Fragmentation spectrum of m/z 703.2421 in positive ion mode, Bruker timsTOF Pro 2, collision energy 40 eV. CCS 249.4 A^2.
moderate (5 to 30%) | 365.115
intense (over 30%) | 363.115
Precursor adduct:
[2M+Na]+
What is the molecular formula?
C16H21FN2O3S
